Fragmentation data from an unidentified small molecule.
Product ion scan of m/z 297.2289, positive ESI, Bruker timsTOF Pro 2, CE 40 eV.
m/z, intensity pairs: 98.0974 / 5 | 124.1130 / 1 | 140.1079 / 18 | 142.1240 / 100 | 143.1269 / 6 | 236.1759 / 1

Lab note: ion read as [M+H]+, so M = 297.2289 - 1.0073 = 296.2216 Da.
Tolerance 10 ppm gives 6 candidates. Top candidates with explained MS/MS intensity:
C8H28N10S -1.0 ppm, 5%
C15H28N4O2 +1.3 ppm, 95%
C8H25FN10O +6.5 ppm, 81%
Of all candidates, C15H28N4O2 explains the product ions best (+1.3 ppm, RDBE 4).
Product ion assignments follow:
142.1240 C8H16NO+, loss of C7H13N3O
140.1079 C8H14NO+, loss of C7H15N3O
98.0974 C6H12N+, loss of C9H17N3O2
So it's CC(C)c1nc(CN(C)CC2CCN(CCO)CC2)no1, which fits C15H28N4O2.
